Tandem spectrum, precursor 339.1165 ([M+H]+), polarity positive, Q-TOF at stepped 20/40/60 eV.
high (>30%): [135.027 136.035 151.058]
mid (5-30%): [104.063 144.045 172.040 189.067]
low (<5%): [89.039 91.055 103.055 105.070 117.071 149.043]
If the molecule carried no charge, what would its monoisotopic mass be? 338.1089. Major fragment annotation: 151.058 C9H11S+, 136.035 C8H8S+, 135.027 C8H7S+. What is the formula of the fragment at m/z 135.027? C8H7S+. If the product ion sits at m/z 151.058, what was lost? C10H8N2O2. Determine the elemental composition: C19H18N2O2S. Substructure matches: amide, thioether, benzene ring, pyridine. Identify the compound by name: N-[(1R)-1-[2-(methylsulfanyl)phenyl]ethyl]-1-oxo-1,2-dihydroisoquinoline-3-carboxamide. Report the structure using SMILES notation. C(C)(NC(=O)c1cc2ccccc2c(=O)[nH]1)c1ccccc1SC.
